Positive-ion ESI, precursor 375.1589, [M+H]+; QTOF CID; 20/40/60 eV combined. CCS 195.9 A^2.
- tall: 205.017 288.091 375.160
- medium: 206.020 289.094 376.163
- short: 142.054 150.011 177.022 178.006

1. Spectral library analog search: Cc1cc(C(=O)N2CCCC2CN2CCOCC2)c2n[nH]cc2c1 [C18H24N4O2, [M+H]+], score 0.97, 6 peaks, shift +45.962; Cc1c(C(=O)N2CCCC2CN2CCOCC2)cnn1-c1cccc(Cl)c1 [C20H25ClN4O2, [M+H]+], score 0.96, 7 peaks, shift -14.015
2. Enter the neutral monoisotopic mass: 374.1510
3. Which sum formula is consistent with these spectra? C19H23ClN4O2
4. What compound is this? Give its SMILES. O=C(c1cnn(-c2cccc(Cl)c2)c1)N1CCCC1CN1CCOCC1
